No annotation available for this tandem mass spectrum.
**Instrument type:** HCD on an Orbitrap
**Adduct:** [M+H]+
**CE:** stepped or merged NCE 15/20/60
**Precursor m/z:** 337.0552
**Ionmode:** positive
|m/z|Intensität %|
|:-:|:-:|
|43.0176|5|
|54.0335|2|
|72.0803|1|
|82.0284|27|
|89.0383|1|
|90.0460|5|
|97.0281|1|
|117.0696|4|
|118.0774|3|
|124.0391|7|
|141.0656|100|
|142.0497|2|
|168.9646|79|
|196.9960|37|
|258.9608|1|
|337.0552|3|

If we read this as [M+H]+, the neutral should be 337.0552 - 1.0073 = 336.0479 Da.
Elemental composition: C15H17BrN2O2, +1.7 ppm, RDBE 8.
Taking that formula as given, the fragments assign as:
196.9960 C9H10Br+, loss of C6H8N2O2
141.0656 C6H9N2O2+, loss of C9H9Br
124.0391 C6H6NO2+, loss of C9H12BrN
118.0774 C9H10+, loss of C6H8BrN2O2
117.0696 C9H9+, loss of C6H9BrN2O2
82.0284 C4H4NO+, loss of C11H14BrNO
Substructures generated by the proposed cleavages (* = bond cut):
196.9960 *C(C)(C)c1ccccc1Br
141.0656 *NC(=O)c1c(C)noc1C
124.0391 *C(=O)c1c(C)noc1C
118.0774 *c1ccccc1C(*)(C)C
Which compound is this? N-[2-(2-bromophenyl)propan-2-yl]-3,5-dimethyl-1,2-oxazole-4-carboxamide, C15H17BrN2O2, SMILES Cc1noc(C)c1C(=O)NC(C)(C)c1ccccc1Br.
